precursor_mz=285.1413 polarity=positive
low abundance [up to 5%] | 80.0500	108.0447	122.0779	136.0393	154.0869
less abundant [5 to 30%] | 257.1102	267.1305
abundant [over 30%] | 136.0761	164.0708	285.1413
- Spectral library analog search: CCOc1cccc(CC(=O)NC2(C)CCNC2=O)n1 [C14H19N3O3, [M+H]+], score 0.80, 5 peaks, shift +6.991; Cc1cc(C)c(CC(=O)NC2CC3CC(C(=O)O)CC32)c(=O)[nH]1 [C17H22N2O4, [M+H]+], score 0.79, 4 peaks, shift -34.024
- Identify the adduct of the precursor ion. [M+H]+
- Based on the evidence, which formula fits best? C14H18F2N2O2
- Inferred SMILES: c1ccc(CC(=O)NC2CCCC2(F)F)nc1OCC
- Which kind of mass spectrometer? Bruker timsTOF Pro 2
- CE: 20 eV
- Collision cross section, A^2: 166.8
